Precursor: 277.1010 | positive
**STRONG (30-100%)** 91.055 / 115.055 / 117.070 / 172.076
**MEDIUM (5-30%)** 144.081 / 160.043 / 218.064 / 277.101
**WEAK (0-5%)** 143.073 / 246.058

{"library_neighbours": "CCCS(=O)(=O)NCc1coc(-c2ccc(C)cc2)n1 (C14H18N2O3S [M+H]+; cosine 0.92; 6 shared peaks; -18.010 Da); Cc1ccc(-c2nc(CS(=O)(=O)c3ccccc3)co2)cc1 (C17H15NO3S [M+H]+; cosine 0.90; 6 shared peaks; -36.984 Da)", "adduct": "[M+H]+", "formula": "C14H16N2O2S", "fragments": "246.058 C13H12NO2S+; 218.064 C12H12NOS+; 172.076 C11H10NO+; 144.081 C10H10N+; 91.055 C7H7+", "neutral_losses": "CH5N (methylamine) to 246.058", "smiles": "CNC(=O)CSCc1coc(-c2ccc(C)cc2)n1", "instrument": "Bruker timsTOF Pro 2", "collision_energy": "20/40/60 eV combined", "ccs": "160.9"}
